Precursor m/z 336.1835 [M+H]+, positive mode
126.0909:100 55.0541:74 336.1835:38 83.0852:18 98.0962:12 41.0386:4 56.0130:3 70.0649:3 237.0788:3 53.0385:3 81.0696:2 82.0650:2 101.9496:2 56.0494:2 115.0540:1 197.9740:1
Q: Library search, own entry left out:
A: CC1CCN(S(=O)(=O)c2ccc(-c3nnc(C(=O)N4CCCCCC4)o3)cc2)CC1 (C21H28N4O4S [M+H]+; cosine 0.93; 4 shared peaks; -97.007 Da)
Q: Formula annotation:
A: C18H26ClN3O
Q: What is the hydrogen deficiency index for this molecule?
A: 7
Q: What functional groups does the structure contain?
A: aniline nitrogen; urea; benzene ring; piperazine; aryl chloride
Q: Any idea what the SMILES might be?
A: Cc1ccc(N2CCN(C(=O)N3CCCCCC3)CC2)cc1Cl
Q: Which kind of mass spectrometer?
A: Orbitrap ID-X, MSn scans merged into one pseudo-MS2
Q: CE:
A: merged NCE 20/30/40/60
